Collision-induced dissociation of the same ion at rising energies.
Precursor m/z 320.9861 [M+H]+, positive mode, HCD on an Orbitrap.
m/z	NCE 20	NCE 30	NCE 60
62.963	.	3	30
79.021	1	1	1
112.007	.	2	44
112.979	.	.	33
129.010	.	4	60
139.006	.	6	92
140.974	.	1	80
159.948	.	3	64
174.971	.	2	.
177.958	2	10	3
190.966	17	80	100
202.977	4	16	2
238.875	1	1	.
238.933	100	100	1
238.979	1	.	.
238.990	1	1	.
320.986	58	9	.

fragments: 238.933 C7H5Cl2O3S+; 159.948 C6H2Cl2O+; 112.007 C6H5Cl+
formula: C11H10Cl2N2O3S
smiles: COc1c(S(=O)(=O)n2cnc(C)c2)ccc(Cl)c1Cl
